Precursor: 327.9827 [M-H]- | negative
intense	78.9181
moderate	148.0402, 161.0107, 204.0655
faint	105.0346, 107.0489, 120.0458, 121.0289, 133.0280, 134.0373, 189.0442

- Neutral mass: 328.9899
- Formula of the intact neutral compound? C12H12BrNO5
- Key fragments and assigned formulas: 204.0655 C11H10NO3-; 148.0402 C8H6NO2-; 78.9181 Br-
- Loss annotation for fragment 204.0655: CHBrO2
- Diagnostic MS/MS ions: 78.9181 = bromide
- Inferred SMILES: CC(NC(=O)c1cc(Br)c2c(c1)OCCO2)C(=O)O
- Which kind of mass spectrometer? Bruker timsTOF Pro 2
- CE: 40 eV
- CCS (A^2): 184.4
